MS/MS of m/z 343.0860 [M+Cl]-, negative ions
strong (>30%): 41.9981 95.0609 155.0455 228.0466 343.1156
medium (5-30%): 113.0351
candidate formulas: C15H17FN2O4 (-2.1 ppm), C16H18F2N2S (+2.3 ppm), C15H23ClF2S (-3.6 ppm), C17H21ClO3 (-4.3 ppm); 24 CHNOPSFCl formulas within 5 ppm
formula: C15H17FN2O4
fragments: 155.0455 C6H7N2O3-, 113.0351 C4H5N2O2-, 95.0609 C5H7N2-, 41.9981 CNO-
diagnostic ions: 41.9981 = cyanate
smiles: COC(CNC(=O)CN1C(=O)CCC1=O)c1cccc(F)c1
instrument: Orbitrap ID-X
collision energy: merged NCE 15/20/60
